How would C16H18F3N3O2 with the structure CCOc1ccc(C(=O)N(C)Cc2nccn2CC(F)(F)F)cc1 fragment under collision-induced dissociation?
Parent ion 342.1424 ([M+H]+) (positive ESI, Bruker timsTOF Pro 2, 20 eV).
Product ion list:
- 149.060 | 1.00 C9H9O2+
- 342.144 | 0.25 C16H19F3N3O2+
- 163.048 | 0.07 C6H6F3N2+
- 121.029 | 0.06 C7H5O2+
